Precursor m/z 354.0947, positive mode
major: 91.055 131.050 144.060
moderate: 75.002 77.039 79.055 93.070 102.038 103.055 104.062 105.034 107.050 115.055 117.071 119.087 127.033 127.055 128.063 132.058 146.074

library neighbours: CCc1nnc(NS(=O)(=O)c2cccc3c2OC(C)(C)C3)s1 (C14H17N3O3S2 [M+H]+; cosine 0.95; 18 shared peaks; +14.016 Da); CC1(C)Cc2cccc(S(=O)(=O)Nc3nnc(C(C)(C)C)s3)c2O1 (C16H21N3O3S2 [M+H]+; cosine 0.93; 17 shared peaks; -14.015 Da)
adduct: [M+H]+
formula: C15H19N3O3S2
diagnostic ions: 91.055 = benzyl/tropylium; 77.039 = phenyl
smiles: CC(C)c1nnc(NS(=O)(=O)c2cccc3c2OC(C)(C)C3)s1
instrument: Bruker timsTOF Pro 2
collision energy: 60 eV
ccs: 177.9
